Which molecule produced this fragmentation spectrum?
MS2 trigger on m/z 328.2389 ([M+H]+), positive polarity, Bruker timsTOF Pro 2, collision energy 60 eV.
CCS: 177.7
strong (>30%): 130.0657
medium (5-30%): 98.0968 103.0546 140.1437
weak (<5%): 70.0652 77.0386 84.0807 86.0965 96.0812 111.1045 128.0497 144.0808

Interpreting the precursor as [M+H]+ gives M = 328.2389 - 1.0073, i.e. 327.2316 Da.
Mass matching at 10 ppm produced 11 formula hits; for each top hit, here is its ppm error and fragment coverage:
C20H29N3O +1.7 ppm, 100%
C17H30FN3O2 -1.8 ppm, 28%
C13H26FN9 +6.4 ppm, 32%
C20H29N3O explains the most fragment signal, so it is taken as the formula (+1.7 ppm, 8 rings plus double bonds).
MS2 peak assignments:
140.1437 C9H18N+, loss of C11H12N2O
130.0657 C9H8N+, loss of C11H22N2O; indolylmethyl (quinolinium)
98.0968 C6H12N+, loss of C14H18N2O
84.0807 C5H10N+, loss of C15H20N2O; tetrahydropyridinium (piperidine type)
77.0386 C6H5+, loss of C14H25N3O; phenyl
Hence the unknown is CCCCN1CCC(NC(=O)CCc2c[nH]c3ccccc23)CC1, corresponding to C20H29N3O.
